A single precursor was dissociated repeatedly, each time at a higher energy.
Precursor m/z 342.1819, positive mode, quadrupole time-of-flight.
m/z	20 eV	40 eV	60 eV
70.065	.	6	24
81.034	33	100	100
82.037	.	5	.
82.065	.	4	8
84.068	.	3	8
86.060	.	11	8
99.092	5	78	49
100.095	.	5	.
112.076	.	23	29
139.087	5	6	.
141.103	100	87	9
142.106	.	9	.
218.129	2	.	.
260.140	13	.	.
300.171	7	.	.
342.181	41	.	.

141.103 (C7H13N2O+) dominates at low energy and 81.034 (C5H5O+) at high energy.
How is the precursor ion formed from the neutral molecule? [M+H]+. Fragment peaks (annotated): 260.140 C14H18N3O2+, 141.103 C7H13N2O+, 112.076 C6H10NO+, 99.092 C5H11N2+, 86.060 C4H8NO+, 81.034 C5H5O+, 70.065 C4H8N+. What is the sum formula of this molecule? C19H23N3O3. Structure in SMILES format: CC(=O)N1CCN(CC(=O)N(Cc2ccco2)c2ccccc2)CC1. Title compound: 2-(4-acetylpiperazin-1-yl)-N-[(furan-2-yl)methyl]-N-phenylacetamide.
